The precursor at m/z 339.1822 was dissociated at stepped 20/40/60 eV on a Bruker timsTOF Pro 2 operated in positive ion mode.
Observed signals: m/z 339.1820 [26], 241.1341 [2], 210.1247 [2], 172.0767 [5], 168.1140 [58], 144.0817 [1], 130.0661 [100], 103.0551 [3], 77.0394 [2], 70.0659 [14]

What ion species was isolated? [M+H]+
neutral_monoisotopic_mass: 338.1743
What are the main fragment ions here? 172.0767 C11H10NO+, 168.1140 C8H14N3O+, 130.0661 C9H8N+, 70.0659 C4H8N+
Ion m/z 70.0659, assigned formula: C4H8N+
Assigned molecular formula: C19H22N4O2
Contained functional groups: amide; benzene ring; indole; pyrrolidine
Assigned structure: c1(CC)nc(C2CCCN2C(=O)CCc2c[nH]c3ccccc23)no1
What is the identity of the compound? 1-[2-(5-ethyl-1,2,4-oxadiazol-3-yl)pyrrolidin-1-yl]-3-(1H-indol-3-yl)propan-1-one
